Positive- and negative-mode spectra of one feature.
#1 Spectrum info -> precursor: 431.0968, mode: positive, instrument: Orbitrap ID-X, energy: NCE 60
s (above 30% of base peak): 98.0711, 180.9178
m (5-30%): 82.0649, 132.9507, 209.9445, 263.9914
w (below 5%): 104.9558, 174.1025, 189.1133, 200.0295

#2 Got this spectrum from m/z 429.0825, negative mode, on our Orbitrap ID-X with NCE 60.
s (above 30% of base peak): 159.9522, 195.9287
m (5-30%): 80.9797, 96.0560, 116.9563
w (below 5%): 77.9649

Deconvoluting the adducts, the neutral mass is 430.0895 from 431.0968 as [M+H]+; 430.0898 from 429.0825 as [M-H]-.
1. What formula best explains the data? C17H23ClN4O3S2
2. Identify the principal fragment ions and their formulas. from the [M-H]- precursor, 77.9649 NO2S-
3. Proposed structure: Cc1cc(NC(=O)C2CCN(S(=O)(=O)c3ccc(Cl)s3)CC2)n(C(C)C)n1
